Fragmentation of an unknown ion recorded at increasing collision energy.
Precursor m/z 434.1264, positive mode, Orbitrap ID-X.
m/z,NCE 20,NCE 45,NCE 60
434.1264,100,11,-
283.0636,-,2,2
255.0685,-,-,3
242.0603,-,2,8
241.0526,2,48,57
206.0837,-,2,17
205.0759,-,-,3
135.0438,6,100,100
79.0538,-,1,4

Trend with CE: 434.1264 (C24H21ClN3O3+) dominant early, 135.0438 (C8H7O2+) dominant late.
1. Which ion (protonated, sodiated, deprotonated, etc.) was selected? [M+H]+
2. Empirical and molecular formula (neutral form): C24H20ClN3O3
3. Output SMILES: O=C(CCc1c(-c2ccc(Cl)cc2)nc2ccccn12)NCc1ccc2c(c1)OCO2
4. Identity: N-[(2H-1,3-BENZODIOXOL-5-YL)METHYL]-3-[2-(4-CHLOROPHENYL)IMIDAZO[1,2-A]PYRIDIN-3-YL]PROPANAMIDE
